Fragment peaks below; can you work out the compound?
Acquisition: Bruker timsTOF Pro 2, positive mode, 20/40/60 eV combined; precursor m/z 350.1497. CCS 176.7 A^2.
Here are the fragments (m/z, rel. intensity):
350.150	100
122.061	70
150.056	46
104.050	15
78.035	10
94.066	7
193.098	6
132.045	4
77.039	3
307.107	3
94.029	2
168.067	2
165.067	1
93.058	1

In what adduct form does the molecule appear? [M+H]+. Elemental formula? C15H19F4N3O2. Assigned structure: CCOc1cccnc1C(=O)N1CCN(CC(F)(F)C(F)F)CC1.
